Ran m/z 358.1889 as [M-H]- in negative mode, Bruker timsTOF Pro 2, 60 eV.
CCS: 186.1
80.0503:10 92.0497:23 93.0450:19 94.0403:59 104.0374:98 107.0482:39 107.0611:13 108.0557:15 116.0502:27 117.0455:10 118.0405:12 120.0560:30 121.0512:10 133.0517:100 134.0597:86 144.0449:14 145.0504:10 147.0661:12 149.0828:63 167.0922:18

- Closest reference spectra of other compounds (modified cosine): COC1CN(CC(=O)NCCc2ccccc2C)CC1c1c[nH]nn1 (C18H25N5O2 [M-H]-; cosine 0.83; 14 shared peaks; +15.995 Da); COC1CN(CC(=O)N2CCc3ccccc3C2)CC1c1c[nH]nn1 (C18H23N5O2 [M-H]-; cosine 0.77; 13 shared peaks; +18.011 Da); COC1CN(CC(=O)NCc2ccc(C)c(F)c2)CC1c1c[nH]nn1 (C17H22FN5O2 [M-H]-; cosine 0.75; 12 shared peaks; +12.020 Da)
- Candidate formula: C18H25N5O3
- How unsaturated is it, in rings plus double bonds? 9
- Structure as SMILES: COCc1ccccc1CNC(=O)CN1CC(OC)C(c2c[nH]nn2)C1
- Name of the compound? 2-[(3S,4S)-3-methoxy-4-(1H-1,2,3-triazol-4-yl)pyrrolidin-1-yl]-N-{[2-(methoxymethyl)phenyl]methyl}acetamide
